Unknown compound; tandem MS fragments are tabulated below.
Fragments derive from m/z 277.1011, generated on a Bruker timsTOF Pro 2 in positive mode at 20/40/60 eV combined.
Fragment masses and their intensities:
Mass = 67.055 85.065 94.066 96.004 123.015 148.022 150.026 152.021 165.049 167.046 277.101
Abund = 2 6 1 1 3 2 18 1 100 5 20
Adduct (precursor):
[M+H]+
Formula:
C14H16N2O2S
Structure, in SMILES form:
Cn1c(=NC(=O)C2CCOCC2)sc2ccccc21
What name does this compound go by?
N-(3-methyl-2,3-dihydro-1,3-benzothiazol-2-ylidene)oxane-4-carboxamide
